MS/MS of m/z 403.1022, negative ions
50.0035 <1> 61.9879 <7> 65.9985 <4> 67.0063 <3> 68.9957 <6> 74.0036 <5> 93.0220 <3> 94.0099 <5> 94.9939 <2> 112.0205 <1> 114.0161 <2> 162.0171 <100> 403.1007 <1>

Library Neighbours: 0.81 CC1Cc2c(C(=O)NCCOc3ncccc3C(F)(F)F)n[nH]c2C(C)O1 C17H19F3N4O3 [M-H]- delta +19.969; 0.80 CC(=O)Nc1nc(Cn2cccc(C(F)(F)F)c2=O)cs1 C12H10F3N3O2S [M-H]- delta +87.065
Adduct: [M-H]-
Formula: C19H15F3N4O3
Fragments: 162.0171 C6H3F3NO-; 74.0036 C5N-; 68.9957 CF3-
Groups: amide, benzene ring, pyridine, pyrimidine, trifluoromethyl
Smiles: c1(OC2CN(C(=O)Cn3cnc4ccccc4c3=O)C2)ccnc(C(F)(F)F)c1
Instrument: Orbitrap ID-X, MSn scans merged into one pseudo-MS2
Collision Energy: NCE 20/30/40/60 merged
